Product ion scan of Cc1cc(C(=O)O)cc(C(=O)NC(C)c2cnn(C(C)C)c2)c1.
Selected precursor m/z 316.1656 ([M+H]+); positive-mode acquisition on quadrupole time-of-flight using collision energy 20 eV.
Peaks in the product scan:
intense (>30%): m/z 95.0610 [C5H7N2+]	137.1080 [C8H13N2+]	316.1662 [C17H22N3O3+]
moderate (5-30%): m/z 180.0662 [C9H10NO3+]	256.1089 [C14H14N3O2+]	274.1193 [C14H16N3O3+]
faint (<5%): m/z 163.0399 [C9H7O3+]	298.1553 [C17H20N3O2+]
